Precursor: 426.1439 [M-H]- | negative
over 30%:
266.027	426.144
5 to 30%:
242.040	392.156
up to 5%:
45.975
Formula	C18H23F6N3S
Groups	tertiary amine, benzene ring, trifluoromethyl
Smiles	CN(C)C1CCCCC1NC(=S)NCc1cc(C(F)(F)F)cc(C(F)(F)F)c1
Instrument	Orbitrap ID-X
Collision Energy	NCE 30
